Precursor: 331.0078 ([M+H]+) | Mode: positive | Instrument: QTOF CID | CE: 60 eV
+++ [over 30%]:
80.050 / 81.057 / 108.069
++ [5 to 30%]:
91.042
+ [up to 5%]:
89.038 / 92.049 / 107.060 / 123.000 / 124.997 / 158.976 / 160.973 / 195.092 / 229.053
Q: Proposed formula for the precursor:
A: C13H13Cl2N2O2S+
Q: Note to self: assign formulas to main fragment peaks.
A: 108.069 C6H8N2+, 91.042 C6H5N+, 80.050 C5H6N+
Q: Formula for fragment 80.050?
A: C5H6N+
Q: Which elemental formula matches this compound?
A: C13H12Cl2N2O2S
Q: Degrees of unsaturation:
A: 8
Q: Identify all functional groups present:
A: aniline nitrogen, sulfonamide, benzene ring, pyridine, aryl chloride
Q: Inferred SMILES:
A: O=S(=O)(Nc1cccc(C)n1)c1cc(Cl)c(Cl)cc1C
